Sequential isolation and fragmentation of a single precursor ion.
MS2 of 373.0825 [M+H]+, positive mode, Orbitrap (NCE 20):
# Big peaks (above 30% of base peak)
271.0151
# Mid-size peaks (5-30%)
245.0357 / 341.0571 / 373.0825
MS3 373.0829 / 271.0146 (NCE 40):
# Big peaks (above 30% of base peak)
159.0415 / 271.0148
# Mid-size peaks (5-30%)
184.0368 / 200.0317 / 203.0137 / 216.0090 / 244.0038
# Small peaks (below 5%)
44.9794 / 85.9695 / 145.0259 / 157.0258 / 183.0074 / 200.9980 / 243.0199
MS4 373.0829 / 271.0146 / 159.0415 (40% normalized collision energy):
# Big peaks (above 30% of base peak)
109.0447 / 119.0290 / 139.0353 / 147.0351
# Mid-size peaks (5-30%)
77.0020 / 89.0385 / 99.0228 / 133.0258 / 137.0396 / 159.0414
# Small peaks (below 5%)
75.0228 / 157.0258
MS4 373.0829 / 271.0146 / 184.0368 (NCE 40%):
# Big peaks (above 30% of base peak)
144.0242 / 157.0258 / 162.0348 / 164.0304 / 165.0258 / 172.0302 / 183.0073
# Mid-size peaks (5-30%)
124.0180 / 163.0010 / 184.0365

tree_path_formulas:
C16H16F3N2O3S+, minus C5H10O2 gives C11H6F3N2OS+
{"formula": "C16H15F3N2O3S", "smiles": "CCC(C(=O)Nc1nc(-c2c(F)cc(F)cc2F)c(C)s1)C(=O)OC"}
